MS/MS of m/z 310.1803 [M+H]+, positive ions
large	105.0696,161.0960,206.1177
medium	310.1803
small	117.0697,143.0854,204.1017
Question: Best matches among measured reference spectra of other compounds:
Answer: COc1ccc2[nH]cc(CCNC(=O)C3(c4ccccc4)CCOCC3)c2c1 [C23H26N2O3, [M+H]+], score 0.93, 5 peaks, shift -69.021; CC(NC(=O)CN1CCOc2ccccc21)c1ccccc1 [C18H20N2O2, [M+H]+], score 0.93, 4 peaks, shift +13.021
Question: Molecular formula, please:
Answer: C20H23NO2
Question: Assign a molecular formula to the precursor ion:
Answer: C20H24NO2+
Question: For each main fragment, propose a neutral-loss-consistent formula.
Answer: 206.1177 C12H16NO2+, 161.0960 C11H13O+, 105.0696 C8H9+
Question: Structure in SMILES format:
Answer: CC(NC(=O)C1(c2ccccc2)CCOCC1)c1ccccc1
Question: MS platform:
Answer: Orbitrap ID-X
Question: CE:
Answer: 20% (normalized)
